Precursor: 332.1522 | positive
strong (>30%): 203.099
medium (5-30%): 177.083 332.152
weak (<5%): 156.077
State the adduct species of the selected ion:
[M+H]+
Which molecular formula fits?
C16H18FN5O2
Which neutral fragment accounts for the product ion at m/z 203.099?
C4H7N3O2
Double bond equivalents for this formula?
10
SMILES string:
Cc1c(C(C)NC(=O)C2CNC(=O)N2)cnn1-c1ccc(F)cc1
Instrument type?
Bruker timsTOF Pro 2
Which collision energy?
20 eV
Collision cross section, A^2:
178.2
